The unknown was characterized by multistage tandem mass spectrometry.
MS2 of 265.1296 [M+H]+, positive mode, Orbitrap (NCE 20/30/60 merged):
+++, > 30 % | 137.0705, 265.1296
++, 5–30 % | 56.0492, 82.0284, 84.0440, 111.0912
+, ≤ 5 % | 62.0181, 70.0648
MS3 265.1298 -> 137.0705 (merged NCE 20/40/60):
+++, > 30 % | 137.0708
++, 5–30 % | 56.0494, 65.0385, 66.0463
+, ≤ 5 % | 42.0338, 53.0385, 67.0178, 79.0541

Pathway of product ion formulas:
C12H17N4O3+ -(C5H8N2O2)-> C7H9N2O+
- What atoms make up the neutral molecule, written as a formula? C12H16N4O3
- Annotated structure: Cc1nn(C)c(C)c1C(=O)NC1CCC(=O)NC1=O
